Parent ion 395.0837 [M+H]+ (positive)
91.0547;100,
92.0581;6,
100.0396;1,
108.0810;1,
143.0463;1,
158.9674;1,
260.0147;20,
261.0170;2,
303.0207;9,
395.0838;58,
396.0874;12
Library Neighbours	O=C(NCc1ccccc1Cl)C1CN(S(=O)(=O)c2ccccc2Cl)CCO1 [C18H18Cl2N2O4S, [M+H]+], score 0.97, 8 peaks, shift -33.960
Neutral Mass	394.0754
Candidate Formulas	C11H25Cl2N4O3PS (+0.6 ppm), C18H19ClN2O4S (+2.6 ppm), C11H13ClF6N6O (+5.2 ppm); 209 CHNOPSFCl formulas within 10 ppm
Formula	C18H19ClN2O4S
Precursor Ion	C18H20ClN2O4S+
Fragments	303.0207 C11H12ClN2O4S+, 260.0147 C10H11ClNO3S+, 91.0547 C7H7+
Smiles	O=C(NCc1ccccc1)C1CN(S(=O)(=O)c2ccccc2Cl)CCO1
Name	N-benzyl-4-(2-chlorobenzenesulfonyl)morpholine-2-carboxamide
Instrument	Bruker timsTOF Pro 2
Collision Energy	20 eV
Ccs	184.9
